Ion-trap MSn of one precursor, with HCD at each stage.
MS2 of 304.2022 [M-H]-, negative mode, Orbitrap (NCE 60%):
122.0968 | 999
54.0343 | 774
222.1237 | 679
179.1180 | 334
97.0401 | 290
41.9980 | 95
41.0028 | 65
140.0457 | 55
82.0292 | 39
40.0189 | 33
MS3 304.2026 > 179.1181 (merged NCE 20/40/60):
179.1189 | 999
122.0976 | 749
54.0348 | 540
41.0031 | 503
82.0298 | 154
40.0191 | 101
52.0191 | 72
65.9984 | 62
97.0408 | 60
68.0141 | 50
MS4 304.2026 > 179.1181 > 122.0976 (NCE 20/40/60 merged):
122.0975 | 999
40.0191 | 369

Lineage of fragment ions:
C17H26N3O2- -(C7H11NO)-> C10H15N2O- -(C2H3NO)-> C8H12N-
{"formula": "C17H27N3O2", "smiles": "CNc1cc(=O)n(C2CCCCC2)c(=O)n1C1CCCCC1"}
